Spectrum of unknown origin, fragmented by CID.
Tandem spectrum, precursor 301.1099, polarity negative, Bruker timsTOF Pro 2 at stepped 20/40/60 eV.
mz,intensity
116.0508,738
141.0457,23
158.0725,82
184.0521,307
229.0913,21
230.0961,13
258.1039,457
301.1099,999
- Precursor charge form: [M-H]-
- Determine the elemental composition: C18H14N4O
- SMILES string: O=C(Nc1cccc(-c2ccn[nH]2)c1)c1cc2ccccc2[nH]1
